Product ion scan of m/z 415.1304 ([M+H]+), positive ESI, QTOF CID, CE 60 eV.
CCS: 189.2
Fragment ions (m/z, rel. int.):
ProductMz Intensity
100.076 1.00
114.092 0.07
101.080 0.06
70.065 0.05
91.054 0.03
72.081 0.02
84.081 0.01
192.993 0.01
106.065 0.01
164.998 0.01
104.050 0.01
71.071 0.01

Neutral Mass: 414.1225
Formula: C19H21F3N2O3S
Fragments: 114.092 C6H12NO+, 100.076 C5H10NO+, 91.054 C7H7+, 70.065 C4H8N+
Rdbe: 9
Smiles: C1CN(CCN(c2ccccc2)S(=O)(=O)c2ccc(C(F)(F)F)cc2)CCO1
